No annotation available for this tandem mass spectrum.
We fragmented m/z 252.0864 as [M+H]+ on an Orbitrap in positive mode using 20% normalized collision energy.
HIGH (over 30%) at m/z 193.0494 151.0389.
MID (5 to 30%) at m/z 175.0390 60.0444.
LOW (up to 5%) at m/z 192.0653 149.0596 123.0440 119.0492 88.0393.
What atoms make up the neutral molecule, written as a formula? C12H13NO5
Top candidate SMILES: O1COc2ccc(C(CC(=O)O)NC(C)=O)cc21
